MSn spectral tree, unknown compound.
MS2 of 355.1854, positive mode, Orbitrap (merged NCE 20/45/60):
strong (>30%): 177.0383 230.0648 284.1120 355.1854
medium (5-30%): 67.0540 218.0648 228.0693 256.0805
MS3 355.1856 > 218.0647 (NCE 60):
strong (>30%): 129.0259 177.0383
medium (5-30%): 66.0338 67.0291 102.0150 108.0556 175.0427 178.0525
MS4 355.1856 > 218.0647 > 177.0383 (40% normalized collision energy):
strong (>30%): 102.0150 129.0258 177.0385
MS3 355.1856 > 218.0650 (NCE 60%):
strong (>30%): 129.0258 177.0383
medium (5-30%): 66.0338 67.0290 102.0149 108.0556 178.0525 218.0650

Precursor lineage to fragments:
C16H22F3N6+ -(C9H15N)-> C7H7F3N5+ -(C2H3N)-> C5H4F3N4+
State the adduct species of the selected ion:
[M+H]+
Neutral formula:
C16H21F3N6
Structure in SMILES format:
Cc1cc(N2CCCC(N3CCCC3)C2)n2nc(C(F)(F)F)nc2n1
